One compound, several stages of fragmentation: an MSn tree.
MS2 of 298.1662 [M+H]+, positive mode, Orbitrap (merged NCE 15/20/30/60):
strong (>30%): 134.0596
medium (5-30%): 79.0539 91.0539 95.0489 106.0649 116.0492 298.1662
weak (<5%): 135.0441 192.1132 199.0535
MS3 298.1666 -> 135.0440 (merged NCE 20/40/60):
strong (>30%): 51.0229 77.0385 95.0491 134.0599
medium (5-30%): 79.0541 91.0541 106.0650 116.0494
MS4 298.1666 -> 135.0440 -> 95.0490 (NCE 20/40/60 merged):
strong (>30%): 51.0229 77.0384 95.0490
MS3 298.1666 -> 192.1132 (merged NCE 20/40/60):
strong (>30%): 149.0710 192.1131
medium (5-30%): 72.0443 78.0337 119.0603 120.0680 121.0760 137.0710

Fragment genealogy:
C16H20N5O+ -(C6H6N2)-> C10H14N3O+
Formula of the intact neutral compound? C16H19N5O. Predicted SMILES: CNc1ccccc1C(=O)N1CCN(c2cnccn2)CC1.
